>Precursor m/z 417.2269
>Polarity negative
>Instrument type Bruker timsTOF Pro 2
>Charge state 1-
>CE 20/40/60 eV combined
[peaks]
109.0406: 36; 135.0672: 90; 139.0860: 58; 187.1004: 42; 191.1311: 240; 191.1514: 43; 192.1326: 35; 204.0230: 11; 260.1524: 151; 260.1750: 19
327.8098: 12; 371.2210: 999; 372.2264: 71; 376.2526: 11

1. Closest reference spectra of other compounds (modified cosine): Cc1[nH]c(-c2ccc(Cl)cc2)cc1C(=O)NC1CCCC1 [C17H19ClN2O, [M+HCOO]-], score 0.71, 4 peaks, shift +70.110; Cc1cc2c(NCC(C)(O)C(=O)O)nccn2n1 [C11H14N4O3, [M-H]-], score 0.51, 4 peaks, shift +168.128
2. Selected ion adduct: [M+HCOO]-
3. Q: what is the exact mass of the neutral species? 372.2274
4. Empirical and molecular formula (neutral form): C19H28N6O2
5. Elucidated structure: CC(C)Cn1nnc2c1CC(c1nc(CC(=O)NC3CCCC3)no1)CC2
